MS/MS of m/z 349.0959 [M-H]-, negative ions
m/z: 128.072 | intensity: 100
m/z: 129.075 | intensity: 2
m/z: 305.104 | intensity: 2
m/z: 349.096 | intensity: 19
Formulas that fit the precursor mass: C17H19ClN2O4 (-0.5 ppm), C11H23FO9S (-4.3 ppm), C13H26ClF2O2PS (-4.6 ppm); 110 CHNOPSFCl formulas within 10 ppm
Formula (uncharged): C17H19ClN2O4
Which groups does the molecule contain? carboxylic acid, amide, lactam, benzene ring, piperidine, aryl chloride
Output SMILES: O=C(O)C1CCN(C(=O)C2CCN(c3ccc(Cl)cc3)C2=O)CC1
Instrument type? Bruker timsTOF Pro 2
CE: stepped 20/40/60 eV
Collision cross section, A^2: 200.1
